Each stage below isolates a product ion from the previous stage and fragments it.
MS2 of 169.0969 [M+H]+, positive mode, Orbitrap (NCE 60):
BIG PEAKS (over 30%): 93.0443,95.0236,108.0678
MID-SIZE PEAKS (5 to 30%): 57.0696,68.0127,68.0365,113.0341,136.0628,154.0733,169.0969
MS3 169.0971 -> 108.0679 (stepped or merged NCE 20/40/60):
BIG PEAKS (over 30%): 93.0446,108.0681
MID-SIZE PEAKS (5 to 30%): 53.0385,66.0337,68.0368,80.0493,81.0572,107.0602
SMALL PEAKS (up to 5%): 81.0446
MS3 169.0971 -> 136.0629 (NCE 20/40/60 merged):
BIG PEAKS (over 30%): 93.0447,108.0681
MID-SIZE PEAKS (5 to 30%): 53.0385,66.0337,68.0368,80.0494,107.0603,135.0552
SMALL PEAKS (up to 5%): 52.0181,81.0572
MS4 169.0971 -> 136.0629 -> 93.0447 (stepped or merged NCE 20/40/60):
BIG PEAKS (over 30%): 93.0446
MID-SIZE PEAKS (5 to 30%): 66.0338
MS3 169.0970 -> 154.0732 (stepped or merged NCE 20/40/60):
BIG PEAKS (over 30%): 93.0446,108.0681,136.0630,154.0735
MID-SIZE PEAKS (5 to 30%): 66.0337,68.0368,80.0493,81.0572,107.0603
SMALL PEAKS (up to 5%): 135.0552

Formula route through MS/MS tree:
C8H13N2O2+ -(C2H5O2)-> C6H8N2+
C8H13N2O2+ -(CH5O)-> C7H8N2O+ -(C2H3O)-> C5H5N2+
C8H13N2O2+ -(CH3)-> C7H10N2O2+
Determine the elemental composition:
C8H12N2O2
Any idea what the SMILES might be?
CC(C)(C)c1[nH]cnc1C(=O)O
